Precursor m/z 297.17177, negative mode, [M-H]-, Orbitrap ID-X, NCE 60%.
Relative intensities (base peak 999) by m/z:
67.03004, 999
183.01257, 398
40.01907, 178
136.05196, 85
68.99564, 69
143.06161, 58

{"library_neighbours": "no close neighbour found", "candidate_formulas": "C17H30S2 (+0.5 ppm), C17H22N4O (-1.1 ppm), C9H26N6O3S (+1.1 ppm), C14H28F2O2S (+4.2 ppm); 10 CHNOPSFCl formulas within 5 ppm", "formula": "C17H22N4O", "fragments": "136.05196 C6H6N3O-, 67.03004 C3H3N2-, 40.01907 C2H2N-", "rdbe": "9", "groups": "amide; tertiary amine; benzene ring; piperidine; pyrazole", "smiles": "O=C(NC1CCN(CCc2ccccc2)CC1)c1ccn[nH]1"}
